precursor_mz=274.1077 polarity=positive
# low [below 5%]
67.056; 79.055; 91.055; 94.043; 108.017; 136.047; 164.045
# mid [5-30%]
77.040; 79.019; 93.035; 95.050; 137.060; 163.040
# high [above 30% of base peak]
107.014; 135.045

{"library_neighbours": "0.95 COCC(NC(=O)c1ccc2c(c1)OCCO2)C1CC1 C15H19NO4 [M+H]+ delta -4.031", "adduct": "[M+H]+", "neutral_mass": "273.1001", "formula": "C15H15NO4", "fragments": "163.040 C9H7O3+, 135.045 C8H7O2+, 107.014 C6H3O2+, 95.050 C6H7O+, 77.040 C6H5+", "rdbe": "9", "smiles": "O=C(NCCc1ccco1)c1ccc2c(c1)OCCO2", "name": "N-[2-(furan-2-yl)ethyl]-2,3-dihydro-1,4-benzodioxine-6-carboxamide", "instrument": "Bruker timsTOF Pro 2", "collision_energy": "60 eV", "ccs": "161.8"}
